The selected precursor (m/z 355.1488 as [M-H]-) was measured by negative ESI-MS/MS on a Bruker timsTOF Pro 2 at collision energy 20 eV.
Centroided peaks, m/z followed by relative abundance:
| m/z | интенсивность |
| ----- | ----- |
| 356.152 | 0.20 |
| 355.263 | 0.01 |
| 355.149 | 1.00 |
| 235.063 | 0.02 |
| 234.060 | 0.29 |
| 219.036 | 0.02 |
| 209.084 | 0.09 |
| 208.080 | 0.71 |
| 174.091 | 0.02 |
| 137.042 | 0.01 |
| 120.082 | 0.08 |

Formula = C20H24N2O2S
Fragments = 234.060 C12H12NO2S-, 208.080 C11H14NOS-, 120.082 C8H10N-
Rdbe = 10
Groups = amide; benzene ring; thiophene
Smiles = Cc1ccc(C)c(NC(=O)CN(C)C(=O)c2csc3c2CCCC3)c1
Name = N-(2,5-dimethylphenyl)-2-[N-methyl-1-(4,5,6,7-tetrahydro-1-benzothiophen-3-yl)formamido]acetamide
